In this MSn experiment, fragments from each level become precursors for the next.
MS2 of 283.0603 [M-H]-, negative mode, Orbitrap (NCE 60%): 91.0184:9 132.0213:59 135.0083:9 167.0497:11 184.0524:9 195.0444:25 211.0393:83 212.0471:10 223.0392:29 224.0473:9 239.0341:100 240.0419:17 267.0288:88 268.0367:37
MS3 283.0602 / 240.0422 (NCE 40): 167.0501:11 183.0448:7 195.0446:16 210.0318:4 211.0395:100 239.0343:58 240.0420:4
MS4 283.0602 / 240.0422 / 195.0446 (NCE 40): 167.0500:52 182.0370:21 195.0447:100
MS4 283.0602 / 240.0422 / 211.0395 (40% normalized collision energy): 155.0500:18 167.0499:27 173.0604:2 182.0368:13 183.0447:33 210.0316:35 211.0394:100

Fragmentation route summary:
C16H11O5-, minus C2H3O gives C14H8O4-, minus CHO2 gives C13H7O2-
C16H11O5-, minus C2H3O gives C14H8O4-, minus CHO gives C13H7O3-
Q: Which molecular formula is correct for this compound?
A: C16H12O5
Q: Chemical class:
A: Phenylpropanoids and polyketides > Isoflavonoids > O-methylated isoflavonoids
Q: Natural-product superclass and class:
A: Shikimates and Phenylpropanoids > Isoflavonoids > Isoflavones
Q: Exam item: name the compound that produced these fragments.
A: biochanin A
Q: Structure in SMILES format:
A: COc1ccc(-c2coc3cc(O)cc(O)c3c2=O)cc1
Q: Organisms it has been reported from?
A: Trifolium pratense, Trifolium repens, Cicer arietinum and others
